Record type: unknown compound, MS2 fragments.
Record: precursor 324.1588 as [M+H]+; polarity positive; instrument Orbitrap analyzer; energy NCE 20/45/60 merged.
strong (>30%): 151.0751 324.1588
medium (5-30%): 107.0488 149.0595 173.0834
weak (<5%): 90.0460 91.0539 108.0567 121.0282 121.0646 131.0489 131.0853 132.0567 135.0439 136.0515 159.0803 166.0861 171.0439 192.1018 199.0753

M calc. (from [M+H]+): 324.1588 - 1.0073 = 323.1515 Da
For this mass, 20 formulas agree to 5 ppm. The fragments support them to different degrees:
C14H22N5O2P +1.3 ppm, 100%
C20H21NO3 -1.9 ppm, 100%
C13H18FN7O2 +2.9 ppm, 100%
Rather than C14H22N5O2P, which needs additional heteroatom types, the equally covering C20H21NO3 is selected (-1.9 ppm, RDBE 11).
Taking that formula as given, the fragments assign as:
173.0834 C11H11NO+, loss of C9H11O2
151.0751 C9H11O2+, loss of C11H11NO
149.0595 C9H9O2+, loss of C11H13NO
121.0646 C8H9O+, loss of C12H13NO2; methoxybenzyl
108.0567 C7H8O+, loss of C13H14NO2
107.0488 C7H7O+, loss of C13H15NO2; hydroxybenzyl
What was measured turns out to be COc1ccc(CCc2cc(=O)c3ccccc3n2C)cc1OC, i.e. C20H21NO3.
